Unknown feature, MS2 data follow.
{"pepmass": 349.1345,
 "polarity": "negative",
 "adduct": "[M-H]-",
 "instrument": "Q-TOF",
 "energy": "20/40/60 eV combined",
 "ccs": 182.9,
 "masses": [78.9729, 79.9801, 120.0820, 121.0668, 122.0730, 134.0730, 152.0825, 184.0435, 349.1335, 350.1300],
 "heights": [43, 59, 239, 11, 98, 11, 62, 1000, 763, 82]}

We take [M-H]-, so the intact neutral weighs 349.1345 + 1.0073 = 350.1418 Da.
The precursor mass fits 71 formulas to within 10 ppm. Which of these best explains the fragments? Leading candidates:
C16H22N4O3S +1.5 ppm, 95%
C13H23FN4O4S -1.8 ppm, 95%
C14H27N2O4PS -3.3 ppm, 95%
Tie-break: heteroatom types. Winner C16H22N4O3S (+1.5 ppm, RDBE 8); runner-up C13H23FN4O4S needs more element kinds.
Fragments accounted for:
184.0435 C8H10NO2S-, loss of C8H11N3O
152.0825 C7H10N3O-, loss of C9H11NO2S
122.0730 C6H8N3-, loss of C10H13NO3S
79.9801 H2NO2S-, loss of C16H19N3O
78.9729 HNO2S-, loss of C16H20N3O
Matched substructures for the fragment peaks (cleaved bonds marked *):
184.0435 *NS(=O)(=O)c1ccc(C)c(C)c1
152.0825 *C1CCOC1c1nnc(C)[nH]1
79.9801 *NS(*)(=O)=O
78.9729 *NS(*)(=O)=O
Structure: Cc1nnc(C2OCCC2CNS(=O)(=O)c2ccc(C)c(C)c2)[nH]1 (C16H22N4O3S).
